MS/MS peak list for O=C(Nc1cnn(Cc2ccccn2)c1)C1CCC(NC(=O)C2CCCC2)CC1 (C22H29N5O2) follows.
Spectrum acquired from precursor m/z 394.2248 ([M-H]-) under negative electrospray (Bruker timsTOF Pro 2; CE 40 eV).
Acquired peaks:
above 30% of base peak: 108.021 | 5-30%: 81.034, 146.074, 302.175, 394.227 | below 5%: 173.083, 298.167
